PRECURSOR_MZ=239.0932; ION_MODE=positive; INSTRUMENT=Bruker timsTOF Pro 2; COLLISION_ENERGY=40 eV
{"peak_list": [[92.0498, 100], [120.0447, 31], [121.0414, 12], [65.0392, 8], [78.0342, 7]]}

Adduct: [M+H]+
Neutral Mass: 238.0855
Precursor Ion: C13H11N4O+
Fragments: 92.0498 C6H6N+; 78.0342 C5H4N+
Formula: C13H10N4O
Rdbe: 11
Groups: pyridine
Smiles: Cc1ccncc1-c1nc(-c2ccccn2)no1
